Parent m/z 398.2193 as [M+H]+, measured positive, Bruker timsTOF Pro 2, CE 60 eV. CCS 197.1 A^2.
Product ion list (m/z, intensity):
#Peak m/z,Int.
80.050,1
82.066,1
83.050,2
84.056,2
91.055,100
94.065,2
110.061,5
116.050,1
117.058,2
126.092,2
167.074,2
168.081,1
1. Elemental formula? C21H27N5O3
2. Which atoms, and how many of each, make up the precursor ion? C21H28N5O3+
3. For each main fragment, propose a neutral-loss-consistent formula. 110.061 C6H8NO+; 91.055 C7H7+
4. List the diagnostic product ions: 91.055 = benzyl/tropylium
5. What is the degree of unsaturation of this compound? 11
6. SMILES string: CCCc1nc(CN2CCC(OC)(c3nc(Cc4ccccc4)no3)CC2)no1
